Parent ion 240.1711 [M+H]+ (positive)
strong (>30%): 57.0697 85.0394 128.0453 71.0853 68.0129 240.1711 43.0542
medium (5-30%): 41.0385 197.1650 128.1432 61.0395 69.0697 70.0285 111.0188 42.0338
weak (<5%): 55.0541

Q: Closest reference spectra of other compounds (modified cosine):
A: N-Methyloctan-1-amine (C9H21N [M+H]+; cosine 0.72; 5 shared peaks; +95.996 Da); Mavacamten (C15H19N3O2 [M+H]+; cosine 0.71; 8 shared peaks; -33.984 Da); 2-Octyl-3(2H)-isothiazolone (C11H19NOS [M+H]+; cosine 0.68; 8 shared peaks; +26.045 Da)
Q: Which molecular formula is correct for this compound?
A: C12H21N3O2
Q: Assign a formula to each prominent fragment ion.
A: 128.0453 C4H6N3O2+; 85.0394 C3H5N2O+; 57.0697 C4H9+
Q: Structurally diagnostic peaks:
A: 57.0697 = butyl cation
Q: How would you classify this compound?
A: Diazines / Pyrimidines and pyrimidine derivatives
Q: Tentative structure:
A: CCCCCCCCNc1cc(=O)[nH]c(=O)[nH]1
Q: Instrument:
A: Orbitrap ID-X
Q: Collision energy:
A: NCE 45%
